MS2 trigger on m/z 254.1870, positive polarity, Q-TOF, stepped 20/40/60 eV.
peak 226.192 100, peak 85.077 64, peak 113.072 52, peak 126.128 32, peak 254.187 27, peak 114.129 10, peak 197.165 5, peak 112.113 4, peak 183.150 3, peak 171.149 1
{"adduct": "[M+H]+", "neutral_mass": "253.1790", "candidate_formulas": "C10H24FN3O3 (-1.8 ppm), C13H23N3O2 (+2.8 ppm), C8H24ClN7 (+6.1 ppm)", "formula": "C13H23N3O2", "neutral_losses": "CO (carbon monoxide) to 226.192", "smiles": "CCC1CCN(C(=O)CN2CCNC(=O)C2)CC1"}
